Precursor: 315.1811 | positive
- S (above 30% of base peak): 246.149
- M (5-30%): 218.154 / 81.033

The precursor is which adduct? [M+H]+
Composition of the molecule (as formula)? C17H22N4O2
Functional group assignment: amide, piperidine, furan
Identify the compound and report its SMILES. O=C(c1ccc(Cn2ccnn2)o1)N1CCC2(CCCC2)CC1
Which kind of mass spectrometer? Orbitrap ID-X
Collision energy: NCE 20%
